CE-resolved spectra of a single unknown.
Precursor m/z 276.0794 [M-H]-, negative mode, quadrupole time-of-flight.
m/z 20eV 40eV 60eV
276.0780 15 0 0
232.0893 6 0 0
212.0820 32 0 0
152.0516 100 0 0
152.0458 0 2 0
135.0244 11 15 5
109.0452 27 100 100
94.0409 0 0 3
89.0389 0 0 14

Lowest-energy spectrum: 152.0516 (C8H7FNO-) on top. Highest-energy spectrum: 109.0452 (C7H6F-) on top.
Question: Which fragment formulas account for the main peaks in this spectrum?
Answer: 212.0820 C12H10N3O-; 152.0516 C8H7FNO-; 109.0452 C7H6F-; 89.0389 C7H5-
Question: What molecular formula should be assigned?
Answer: C13H12FN3O3
Question: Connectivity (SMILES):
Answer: Fc1cccc(CC(=O)Nc2ccn(CC(=O)O)n2)c1
